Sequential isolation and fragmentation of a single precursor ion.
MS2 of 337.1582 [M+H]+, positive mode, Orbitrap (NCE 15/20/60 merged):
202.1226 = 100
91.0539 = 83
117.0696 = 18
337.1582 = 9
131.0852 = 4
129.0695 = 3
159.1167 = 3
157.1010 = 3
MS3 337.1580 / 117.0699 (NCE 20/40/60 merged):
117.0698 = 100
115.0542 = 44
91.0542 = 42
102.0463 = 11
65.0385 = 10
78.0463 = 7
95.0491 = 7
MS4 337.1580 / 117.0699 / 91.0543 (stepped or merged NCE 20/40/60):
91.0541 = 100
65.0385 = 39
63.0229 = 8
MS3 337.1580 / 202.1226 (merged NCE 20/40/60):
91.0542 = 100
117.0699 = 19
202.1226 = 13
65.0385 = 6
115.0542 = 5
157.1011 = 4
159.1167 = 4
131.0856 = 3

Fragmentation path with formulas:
C17H25N2O3S+, minus C8H16N2O3S gives C9H9+, minus C2H2 gives C7H7+
C17H25N2O3S+, minus C4H9NO2S gives C13H16NO+
1. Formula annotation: C17H24N2O3S
2. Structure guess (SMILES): O=C(NC1CCS(=O)(=O)C1)N1CCC(Cc2ccccc2)CC1
